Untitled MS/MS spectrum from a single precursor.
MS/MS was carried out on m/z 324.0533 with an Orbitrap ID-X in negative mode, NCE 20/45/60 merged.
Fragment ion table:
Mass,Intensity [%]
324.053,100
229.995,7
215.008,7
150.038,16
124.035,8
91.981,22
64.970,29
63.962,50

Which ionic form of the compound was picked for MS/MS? [M-H]-. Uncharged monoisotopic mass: 325.0606. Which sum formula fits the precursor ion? C15H15FNO2S2-. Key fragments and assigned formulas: 91.981 CH2NO2S-; 64.970 HO2S-; 63.962 O2S-. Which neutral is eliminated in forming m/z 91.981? C14H13FS. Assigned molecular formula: C15H16FNO2S2. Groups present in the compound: sulfonamide; benzene ring; thiophene; aryl fluoride. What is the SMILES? O=S(=O)(Cc1ccc(F)cc1)NCC1(c2cccs2)CC1.
